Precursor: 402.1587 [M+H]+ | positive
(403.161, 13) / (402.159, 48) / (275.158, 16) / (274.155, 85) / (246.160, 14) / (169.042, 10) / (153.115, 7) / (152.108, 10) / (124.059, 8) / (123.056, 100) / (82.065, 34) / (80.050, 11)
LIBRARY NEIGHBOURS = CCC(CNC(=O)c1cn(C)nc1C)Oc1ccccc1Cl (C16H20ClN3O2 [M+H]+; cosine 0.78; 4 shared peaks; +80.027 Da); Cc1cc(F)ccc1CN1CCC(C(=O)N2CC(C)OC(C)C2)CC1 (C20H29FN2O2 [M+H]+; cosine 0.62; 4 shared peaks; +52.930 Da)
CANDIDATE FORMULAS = C18H25ClFN3O4 (-0.8 ppm), C21H24ClN3O3 (+2.0 ppm), C19H20F5N3O (-3.1 ppm), C16H30ClFNO5P (-5.0 ppm), C14H20F5N5O3 (+7.0 ppm); 119 CHNOPSFCl formulas within 10 ppm
FORMULA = C21H24ClN3O3
FRAGMENTS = 274.155 C15H20N3O2+; 123.056 C6H7N2O+; 82.065 C5H8N+
SMILES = CC(C)(Oc1ccc(Cl)cc1)C(=O)N1CCC(NC(=O)c2ccncc2)CC1
NAME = N-{1-[2-(4-chlorophenoxy)-2-methylpropanoyl]piperidin-4-yl}pyridine-4-carboxamide
INSTRUMENT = Bruker timsTOF Pro 2
COLLISION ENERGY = stepped 20/40/60 eV
CCS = 197.3
